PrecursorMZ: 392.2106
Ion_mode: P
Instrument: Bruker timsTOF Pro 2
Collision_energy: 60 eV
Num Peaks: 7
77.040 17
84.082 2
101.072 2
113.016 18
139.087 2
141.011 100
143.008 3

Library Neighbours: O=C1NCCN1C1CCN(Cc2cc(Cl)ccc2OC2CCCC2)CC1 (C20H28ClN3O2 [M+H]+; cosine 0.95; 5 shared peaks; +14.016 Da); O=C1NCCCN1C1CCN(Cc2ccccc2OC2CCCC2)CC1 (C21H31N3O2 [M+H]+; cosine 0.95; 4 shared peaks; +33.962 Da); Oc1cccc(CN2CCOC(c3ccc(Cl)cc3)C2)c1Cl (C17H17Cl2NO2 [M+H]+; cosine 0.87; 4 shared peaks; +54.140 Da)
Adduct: [M+H]+
Neutral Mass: 391.2027
Candidate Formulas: C21H30ClN3O2 (+1.7 ppm), C10H28F2N9O3P (+3.2 ppm), C13H27FN9O2P (+6.1 ppm), C24H26FN3O (-6.8 ppm); 63 CHNOPSFCl formulas within 10 ppm
Formula: C21H30ClN3O2
Fragments: 141.011 C7H6ClO+; 113.016 C6H6Cl+; 77.040 C6H5+
Smiles: O=C1NCCCN1C1CCN(Cc2cc(Cl)ccc2OC2CCCC2)CC1
